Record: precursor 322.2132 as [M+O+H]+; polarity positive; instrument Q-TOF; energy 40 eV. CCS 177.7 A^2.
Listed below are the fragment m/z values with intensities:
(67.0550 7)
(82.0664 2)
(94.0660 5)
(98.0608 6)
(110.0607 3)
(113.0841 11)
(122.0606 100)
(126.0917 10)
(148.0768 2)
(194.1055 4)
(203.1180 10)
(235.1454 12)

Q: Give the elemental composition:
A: C17H27N3O2
Q: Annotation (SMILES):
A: COC1CC(CN2CCCC2)N(Cc2ncc(C3CC3)o2)C1
